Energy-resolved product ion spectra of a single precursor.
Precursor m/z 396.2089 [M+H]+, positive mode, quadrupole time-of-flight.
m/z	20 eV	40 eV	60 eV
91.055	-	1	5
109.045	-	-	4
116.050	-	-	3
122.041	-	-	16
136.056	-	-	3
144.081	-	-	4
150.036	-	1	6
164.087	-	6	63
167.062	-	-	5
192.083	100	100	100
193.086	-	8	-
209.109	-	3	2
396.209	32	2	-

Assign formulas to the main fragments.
192.083 C11H11FNO+, 164.087 C10H11FN+, 122.041 C7H5FN+
Molecular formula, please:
C23H26FN3O2
Best-matching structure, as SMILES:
c1(F)cc(C(=O)NC2CCCN(Cc3ccccc3)C2=O)ccc1N1CCCC1
